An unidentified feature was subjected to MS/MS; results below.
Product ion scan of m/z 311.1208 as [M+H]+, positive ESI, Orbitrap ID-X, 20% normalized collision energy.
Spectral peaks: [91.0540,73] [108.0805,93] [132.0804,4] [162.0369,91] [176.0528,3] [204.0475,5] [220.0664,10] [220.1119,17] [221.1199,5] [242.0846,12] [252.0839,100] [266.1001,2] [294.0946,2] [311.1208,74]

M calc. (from [M+H]+): 311.1208 - 1.0073 = 310.1135 Da
Tolerance 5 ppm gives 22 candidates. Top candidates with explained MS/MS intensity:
C8H16F2N8OS -0.2 ppm, 97%
C10H14N8O4 -0.9 ppm, 92%
C18H18N2OS -1.5 ppm, 97%
C11H15FN8S +3.5 ppm, 92%
Tied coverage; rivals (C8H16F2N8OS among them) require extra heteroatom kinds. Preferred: C18H18N2OS, -1.5 ppm, RDBE 11.
Working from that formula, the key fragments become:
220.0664 C11H12N2OS+, loss of C7H7
204.0475 C11H10NOS+, loss of C7H9N
162.0369 C9H8NS+, loss of C9H11NO
132.0804 C9H10N+, loss of C9H9NOS
108.0805 C7H10N+, loss of C11H9NOS
91.0540 C7H7+, loss of C11H12N2OS; benzyl/tropylium
Parts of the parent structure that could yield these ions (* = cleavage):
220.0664 *NC(=O)CSc1cn(C)c2ccccc12
204.0475 *C(=O)CSc1cn(C)c2ccccc12
162.0369 *Sc1cn(C)c2ccccc12
132.0804 *c1cn(C)c2ccccc12
Hence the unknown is c1(SCC(=O)NCc2ccccc2)cn(C)c2ccccc12, corresponding to C18H18N2OS.
